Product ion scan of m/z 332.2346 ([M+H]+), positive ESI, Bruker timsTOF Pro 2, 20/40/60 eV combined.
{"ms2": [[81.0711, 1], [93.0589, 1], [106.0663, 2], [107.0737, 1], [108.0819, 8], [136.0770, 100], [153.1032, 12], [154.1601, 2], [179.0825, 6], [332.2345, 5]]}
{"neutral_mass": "331.2260", "formula": "C19H29N3O2", "smiles": "Cc1ccc(CNC(=O)NC2CCCCC23CCCC3)c(=O)n1C"}
